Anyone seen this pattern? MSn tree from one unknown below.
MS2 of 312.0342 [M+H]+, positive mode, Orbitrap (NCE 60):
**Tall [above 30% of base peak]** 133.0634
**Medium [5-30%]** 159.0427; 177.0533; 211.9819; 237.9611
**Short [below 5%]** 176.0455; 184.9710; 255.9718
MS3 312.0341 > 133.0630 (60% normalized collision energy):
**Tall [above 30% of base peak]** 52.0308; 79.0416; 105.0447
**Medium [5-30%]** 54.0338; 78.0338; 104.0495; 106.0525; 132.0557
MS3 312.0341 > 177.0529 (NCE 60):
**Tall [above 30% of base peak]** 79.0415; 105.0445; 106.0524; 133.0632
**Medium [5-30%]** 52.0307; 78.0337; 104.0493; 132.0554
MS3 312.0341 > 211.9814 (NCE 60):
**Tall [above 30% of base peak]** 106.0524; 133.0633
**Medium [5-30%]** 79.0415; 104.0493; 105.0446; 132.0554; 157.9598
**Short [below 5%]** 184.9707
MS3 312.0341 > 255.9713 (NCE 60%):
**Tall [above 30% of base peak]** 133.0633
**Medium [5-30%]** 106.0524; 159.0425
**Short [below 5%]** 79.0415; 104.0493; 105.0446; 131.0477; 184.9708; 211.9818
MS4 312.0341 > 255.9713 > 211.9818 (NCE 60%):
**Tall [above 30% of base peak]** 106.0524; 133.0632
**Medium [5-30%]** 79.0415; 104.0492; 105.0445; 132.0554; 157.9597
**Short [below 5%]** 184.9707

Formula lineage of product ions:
C12H15BrN3O2+ -(C5H8BrO2)-> C7H7N3+
C12H15BrN3O2+ -(C4H8Br)-> C8H7N3O2+
C12H15BrN3O2+ -(C5H8O2)-> C7H7BrN3+
C12H15BrN3O2+ -(C4H8)-> C8H7BrN3O2+ -(CO2)-> C7H7BrN3+
FORMULA	C12H14BrN3O2
SMILES	CC(C)(C)OC(=O)Nc1cc2cn[nH]c2cc1Br
